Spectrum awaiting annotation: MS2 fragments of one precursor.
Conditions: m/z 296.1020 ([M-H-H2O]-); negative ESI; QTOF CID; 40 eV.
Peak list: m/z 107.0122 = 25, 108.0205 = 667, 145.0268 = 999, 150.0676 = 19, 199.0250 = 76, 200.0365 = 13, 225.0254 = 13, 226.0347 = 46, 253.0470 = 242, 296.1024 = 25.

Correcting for [M-H-H2O]-, the parent compound comes out at 296.1020 + 19.0178 = 315.1198 Da.
formula_candidates=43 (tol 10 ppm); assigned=C14H16F3N3O2; error=+1.2 ppm; rdbe=7
Taking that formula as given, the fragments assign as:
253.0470 C11H6F3N3O-, loss of C3H7
199.0250 C9H4F3NO-, loss of C5H9N2
145.0268 C7H4F3-, loss of C7H9N3O
108.0205 C4H2N3O-, loss of C10H11F3
Candidate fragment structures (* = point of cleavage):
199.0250 *NC(=O)C(*)c1ccccc1C(F)(F)F
145.0268 *c1ccccc1C(F)(F)F
Structure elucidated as CCNC(=O)N1CCNC(=O)C1c1ccccc1C(F)(F)F; its formula is C14H16F3N3O2.
